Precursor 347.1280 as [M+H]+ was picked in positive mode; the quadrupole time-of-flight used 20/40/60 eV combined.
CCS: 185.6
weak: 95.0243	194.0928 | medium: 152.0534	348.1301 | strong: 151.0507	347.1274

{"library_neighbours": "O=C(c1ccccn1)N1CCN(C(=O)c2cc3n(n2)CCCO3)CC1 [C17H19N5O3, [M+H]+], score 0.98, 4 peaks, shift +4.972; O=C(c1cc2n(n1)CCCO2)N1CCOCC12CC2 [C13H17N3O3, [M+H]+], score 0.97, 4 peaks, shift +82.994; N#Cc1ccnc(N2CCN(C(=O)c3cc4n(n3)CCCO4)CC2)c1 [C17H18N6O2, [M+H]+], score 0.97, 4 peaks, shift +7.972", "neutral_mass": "346.1197", "formula": "C17H19ClN4O2", "fragments": "194.0928 C9H12N3O2+, 151.0507 C7H7N2O2+, 95.0243 C4H3N2O+", "smiles": "c1(Cl)ccc(N2CCN(C(=O)c3cc4n(n3)CCCO4)CC2)cc1", "name": "1-(4-chlorophenyl)-4-{5H,6H,7H-pyrazolo[3,2-b][1,3]oxazine-2-carbonyl}piperazine"}
